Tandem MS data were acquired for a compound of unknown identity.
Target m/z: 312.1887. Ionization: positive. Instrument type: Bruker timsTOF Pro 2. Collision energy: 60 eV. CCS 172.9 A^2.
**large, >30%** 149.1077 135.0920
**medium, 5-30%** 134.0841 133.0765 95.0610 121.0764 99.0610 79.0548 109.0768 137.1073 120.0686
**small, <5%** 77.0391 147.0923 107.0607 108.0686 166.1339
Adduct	[M+H]+
Neutral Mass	311.1809
Precursor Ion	C16H24F2N3O+
Fragments	149.1077 C9H13N2+; 137.1073 C8H13N2+; 135.0920 C8H11N2+; 134.0841 C8H10N2+; 133.0765 C8H9N2+; 121.0764 C7H9N2+; 120.0686 C7H8N2+; 99.0610 C6H8F+
Formula	C16H23F2N3O
Rdbe	6
Groups	amide, imidazole
Smiles	Cc1cn2c(n1)C(CNC(=O)C1CCCC(F)(F)C1)CCC2
